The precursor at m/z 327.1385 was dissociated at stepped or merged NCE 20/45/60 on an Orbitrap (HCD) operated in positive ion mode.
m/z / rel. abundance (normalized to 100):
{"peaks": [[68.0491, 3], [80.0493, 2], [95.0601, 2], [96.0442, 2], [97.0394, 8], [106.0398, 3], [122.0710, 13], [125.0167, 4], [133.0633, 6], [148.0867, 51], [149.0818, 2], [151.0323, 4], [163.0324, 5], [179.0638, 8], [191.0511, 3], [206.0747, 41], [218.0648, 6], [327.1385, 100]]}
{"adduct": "[M+H]+", "formula": "C16H18N6S", "fragments": "206.0747 C10H12N3S+, 163.0324 C8H7N2S+, 151.0323 C7H7N2S+, 148.0867 C8H10N3+, 133.0633 C7H7N3+, 122.0710 C6H8N3+, 106.0398 C5H4N3+, 68.0491 C4H6N+", "smiles": "CCc1nc(N2CCN(c3ncccn3)CC2)c2ccsc2n1"}
